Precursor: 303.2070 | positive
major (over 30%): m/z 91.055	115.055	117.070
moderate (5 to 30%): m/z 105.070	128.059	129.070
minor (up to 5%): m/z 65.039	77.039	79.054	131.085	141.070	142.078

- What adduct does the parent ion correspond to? [M+H]+
- Formula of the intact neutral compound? C18H26N2O2
- Peak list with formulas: 142.078 C11H10+; 129.070 C10H9+; 128.059 C5H8N2O2+; 117.070 C9H9+; 115.055 C9H7+; 105.070 C8H9+; 91.055 C7H7+; 65.039 C5H5+
- Which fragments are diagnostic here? 91.055 = benzyl/tropylium, 77.039 = phenyl
- DBE: 7
- Structural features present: urea, benzene ring, piperidine
- Annotated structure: C1(c2ccccc2)CCN(C(=O)NCC2CCCO2)CC1C
- Molecule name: 3-methyl-N-[(oxolan-2-yl)methyl]-4-phenylpiperidine-1-carboxamide
- Which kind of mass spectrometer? Bruker timsTOF Pro 2
- Collision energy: 60 eV
- Collision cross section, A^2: 177.0
